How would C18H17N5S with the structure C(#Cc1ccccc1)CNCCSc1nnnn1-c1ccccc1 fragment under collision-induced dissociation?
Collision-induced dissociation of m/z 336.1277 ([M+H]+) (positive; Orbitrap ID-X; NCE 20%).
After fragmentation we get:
[61.010, 4] | [88.021, 32] | [115.054, 74] | [117.070, 6] | [118.065, 9] | [130.065, 19] | [144.081, 73] | [146.060, 4] | [147.026, 7] | [157.088, 4] | [158.096, 6] | [162.037, 93] | [175.045, 8] | [189.061, 13] | [190.068, 100] | [234.081, 20]
